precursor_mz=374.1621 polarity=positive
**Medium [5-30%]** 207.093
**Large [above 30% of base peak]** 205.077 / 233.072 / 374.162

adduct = [M+H]+
formula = C21H19N5O2
smiles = O=C(c1cc(-c2cccnc2)nc2ccccc12)N1CCN2C(=O)NCC2C1
instrument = Bruker timsTOF Pro 2
collision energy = 40 eV
ccs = 188.7
